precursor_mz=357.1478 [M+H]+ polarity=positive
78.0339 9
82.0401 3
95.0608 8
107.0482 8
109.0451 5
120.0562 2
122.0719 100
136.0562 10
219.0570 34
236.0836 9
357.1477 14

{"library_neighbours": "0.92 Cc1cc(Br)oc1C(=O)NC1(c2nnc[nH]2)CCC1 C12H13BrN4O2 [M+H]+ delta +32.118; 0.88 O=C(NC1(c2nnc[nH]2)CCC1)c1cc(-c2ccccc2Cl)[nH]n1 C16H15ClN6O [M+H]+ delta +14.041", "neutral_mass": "356.1397", "candidate_formulas": "C15H26ClFO6 (+0.9 ppm), C17H17FN6O2 (+2.3 ppm), C16H27ClF2O2S (+4.7 ppm), C12H20N8O3S (+7.3 ppm), C19H20N2O5 (+9.3 ppm); 80 CHNOPSFCl formulas within 10 ppm", "formula": "C17H17FN6O2", "diagnostic_ions": "109.0451 = fluorobenzyl", "groups": "amide, benzene ring, pyrazole, aryl fluoride", "smiles": "Cc1cc(F)ccc1-n1cc(O)c(C(=O)NC2(c3nnc[nH]3)CCC2)n1", "name": "1-(4-fluoro-2-methylphenyl)-4-hydroxy-N-[1-(4H-1,2,4-triazol-3-yl)cyclobutyl]-1H-pyrazole-3-carboxamide", "instrument": "Bruker timsTOF Pro 2", "collision_energy": "20/40/60 eV combined", "ccs": "190.4"}
